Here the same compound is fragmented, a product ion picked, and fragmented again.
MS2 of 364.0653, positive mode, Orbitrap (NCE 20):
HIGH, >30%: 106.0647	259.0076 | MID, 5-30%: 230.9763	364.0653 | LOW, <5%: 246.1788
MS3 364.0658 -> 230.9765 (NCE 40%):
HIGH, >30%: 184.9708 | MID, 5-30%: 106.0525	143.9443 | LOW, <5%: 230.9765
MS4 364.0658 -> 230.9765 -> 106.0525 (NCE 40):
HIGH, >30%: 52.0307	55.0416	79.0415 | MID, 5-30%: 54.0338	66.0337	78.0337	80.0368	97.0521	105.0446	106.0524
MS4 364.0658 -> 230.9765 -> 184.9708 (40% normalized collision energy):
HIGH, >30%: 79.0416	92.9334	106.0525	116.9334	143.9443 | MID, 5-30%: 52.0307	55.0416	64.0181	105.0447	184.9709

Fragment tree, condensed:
C16H19BrN3O2+ -(C9H11N)-> C7H8BrN2O2+ -(CH2O2)-> C6H6BrN2+
1. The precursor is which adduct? [M+H]+
2. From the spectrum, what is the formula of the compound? C16H18BrN3O2
3. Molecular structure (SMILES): CCOC(=O)c1nc(N(C)CCc2ccccn2)ccc1Br
